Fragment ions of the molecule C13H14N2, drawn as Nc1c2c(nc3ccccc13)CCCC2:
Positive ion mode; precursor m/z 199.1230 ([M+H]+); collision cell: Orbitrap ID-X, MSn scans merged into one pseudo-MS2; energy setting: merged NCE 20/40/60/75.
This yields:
130.0649	28
143.0728	33
144.0805	282
158.0837	34
171.0916	298
183.0916	56
197.1074	44
199.1230	999
